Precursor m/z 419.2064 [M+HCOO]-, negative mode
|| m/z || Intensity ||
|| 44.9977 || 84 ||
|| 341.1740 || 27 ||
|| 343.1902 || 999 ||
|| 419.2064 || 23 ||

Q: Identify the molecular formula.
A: C22H30O5
Q: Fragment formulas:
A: 343.1902 C21H27O4-
Q: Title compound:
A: methylprednisolone
Q: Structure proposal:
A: CC1CC2C(C(O)CC3(C)C2CCC3(O)C(=O)CO)C2(C)C=CC(=O)C=C12
Q: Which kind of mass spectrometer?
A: Orbitrap ID-X
Q: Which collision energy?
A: 20% (normalized)
